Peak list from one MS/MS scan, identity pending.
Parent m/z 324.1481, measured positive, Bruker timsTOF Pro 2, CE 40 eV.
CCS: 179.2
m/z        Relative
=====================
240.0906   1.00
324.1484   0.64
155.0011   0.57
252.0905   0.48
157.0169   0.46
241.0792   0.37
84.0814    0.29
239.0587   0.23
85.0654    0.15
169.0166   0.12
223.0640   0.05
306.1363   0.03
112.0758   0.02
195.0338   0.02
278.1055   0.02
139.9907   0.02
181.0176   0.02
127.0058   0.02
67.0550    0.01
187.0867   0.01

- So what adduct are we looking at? [M+H]+
- Assigned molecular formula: C16H22ClN3O2
- Detected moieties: amide; aniline nitrogen; pyridine; piperidine; aryl chloride
- Compound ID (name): 3-chloro-N-[(oxolan-2-yl)methyl]-5-(piperidine-1-carbonyl)pyridin-2-amine
- Tentative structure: C1(CNc2ncc(C(=O)N3CCCCC3)cc2Cl)CCCO1
